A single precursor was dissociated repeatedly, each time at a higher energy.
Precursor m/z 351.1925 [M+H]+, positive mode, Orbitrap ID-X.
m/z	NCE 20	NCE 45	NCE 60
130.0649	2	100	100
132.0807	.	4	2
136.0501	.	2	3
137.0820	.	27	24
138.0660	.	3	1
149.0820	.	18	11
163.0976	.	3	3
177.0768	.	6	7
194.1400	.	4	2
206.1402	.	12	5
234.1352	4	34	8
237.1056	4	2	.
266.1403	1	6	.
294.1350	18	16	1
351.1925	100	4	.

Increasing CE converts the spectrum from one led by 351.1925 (C19H23N6O+) to one led by 130.0649 (C9H8N+).
Q: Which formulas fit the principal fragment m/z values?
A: 294.1350 C16H16N5O+; 234.1352 C11H16N5O+; 206.1402 C10H16N5+; 149.0820 C7H9N4+; 137.0820 C6H9N4+; 130.0649 C9H8N+
Q: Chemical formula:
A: C19H22N6O
Q: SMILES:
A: CN1CCN(c2cc(NC(=O)Cn3ccc4ccccc43)ncn2)CC1
